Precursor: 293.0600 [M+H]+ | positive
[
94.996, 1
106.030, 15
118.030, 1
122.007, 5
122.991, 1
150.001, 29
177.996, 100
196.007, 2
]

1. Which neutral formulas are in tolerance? C14H8N6S (-1.3 ppm), C13H12N2O4S (+3.2 ppm), C9H11F2N4O3P (-3.3 ppm), C10H16N2O4S2 (-8.3 ppm); 64 CHNOPSFCl formulas within 10 ppm
2. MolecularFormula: C13H12N2O4S
3. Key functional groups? carboxylic acid; amide; pyrrolidine; furan; thiazole
4. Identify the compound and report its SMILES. O=C(O)C1CCN(C(=O)c2csc(-c3ccoc3)n2)C1
5. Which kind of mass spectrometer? Bruker timsTOF Pro 2
6. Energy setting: 40 eV
7. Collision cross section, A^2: 163.4
